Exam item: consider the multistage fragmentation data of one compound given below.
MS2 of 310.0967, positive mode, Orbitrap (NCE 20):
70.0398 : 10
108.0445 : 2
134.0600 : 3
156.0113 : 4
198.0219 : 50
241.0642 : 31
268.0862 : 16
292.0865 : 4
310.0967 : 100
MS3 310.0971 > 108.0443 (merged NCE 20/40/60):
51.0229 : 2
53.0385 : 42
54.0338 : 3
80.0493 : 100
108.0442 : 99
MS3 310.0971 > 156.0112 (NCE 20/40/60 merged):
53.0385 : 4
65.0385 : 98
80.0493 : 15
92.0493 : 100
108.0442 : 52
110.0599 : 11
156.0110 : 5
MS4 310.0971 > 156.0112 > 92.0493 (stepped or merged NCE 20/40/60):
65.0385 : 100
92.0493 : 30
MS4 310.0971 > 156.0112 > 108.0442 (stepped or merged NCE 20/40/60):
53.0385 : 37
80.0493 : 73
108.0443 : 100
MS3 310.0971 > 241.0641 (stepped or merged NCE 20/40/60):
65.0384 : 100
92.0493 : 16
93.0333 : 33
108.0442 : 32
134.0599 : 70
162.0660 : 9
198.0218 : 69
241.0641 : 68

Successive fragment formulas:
C12H16N5O3S+ -(C6H10N4O)-> C6H6NO2S+ -(O2S)-> C6H6N+
C12H16N5O3S+ -(C6H10N4O)-> C6H6NO2S+ -(OS)-> C6H6NO+
C12H16N5O3S+ -(C2H3N3)-> C10H13N2O3S+
adduct: [M+H]+
formula: C12H15N5O3S
smiles: N(CCn1cncn1)S(=O)(=O)c1ccc(NC(C)=O)cc1
